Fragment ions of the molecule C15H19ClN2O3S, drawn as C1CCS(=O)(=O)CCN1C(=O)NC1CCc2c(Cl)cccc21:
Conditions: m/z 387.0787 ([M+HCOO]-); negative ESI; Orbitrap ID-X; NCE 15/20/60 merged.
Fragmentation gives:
≤ 5 %: 90.985 [C2H3O2S-]
5–30 %: 44.998 / 64.970 [HO2S-]
> 30 %: 63.962 [O2S-] / 148.043 [C5H10NO2S-] / 341.073 [C15H18ClN2O3S-]
